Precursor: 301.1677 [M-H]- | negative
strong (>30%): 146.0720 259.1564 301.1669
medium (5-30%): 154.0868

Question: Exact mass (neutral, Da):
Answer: 302.1743
Question: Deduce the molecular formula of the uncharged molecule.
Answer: C16H22N4O2
Question: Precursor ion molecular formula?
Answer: C16H21N4O2-
Question: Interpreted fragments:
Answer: 259.1564 C14H19N4O-, 154.0868 C8H12NO2-, 146.0720 C8H8N3-
Question: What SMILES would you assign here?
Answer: CC(=O)NC(CC(C)C)C(=O)Nc1cc(C)c2cn[nH]c2c1
Question: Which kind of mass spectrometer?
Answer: Bruker timsTOF Pro 2
Question: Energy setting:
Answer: 20 eV
Question: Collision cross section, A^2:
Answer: 180.5
